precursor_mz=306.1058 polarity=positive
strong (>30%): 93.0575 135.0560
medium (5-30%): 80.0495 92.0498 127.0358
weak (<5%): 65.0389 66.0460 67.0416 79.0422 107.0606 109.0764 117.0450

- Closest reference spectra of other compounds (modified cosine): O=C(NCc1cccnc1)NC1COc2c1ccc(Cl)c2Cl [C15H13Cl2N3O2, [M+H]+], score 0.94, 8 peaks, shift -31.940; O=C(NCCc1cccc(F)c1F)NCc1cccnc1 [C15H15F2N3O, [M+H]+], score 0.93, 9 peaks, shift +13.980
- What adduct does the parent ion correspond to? [M+H]+
- Monoisotopic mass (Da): 305.0976
- Composition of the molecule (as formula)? C15H13F2N3O2
- Fragment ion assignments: 127.0358 C7H5F2+, 93.0575 C6H7N+, 92.0498 C6H6N+
- Loss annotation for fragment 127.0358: C8H9N3O2
- Notes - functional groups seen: urea; benzene ring; pyridine; aryl fluoride
- SMILES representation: O=C(NCc1cccnc1)NC1COc2cc(F)cc(F)c21
- Instrument: Bruker timsTOF Pro 2
- Which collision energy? 60 eV
- CCS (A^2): 170.2
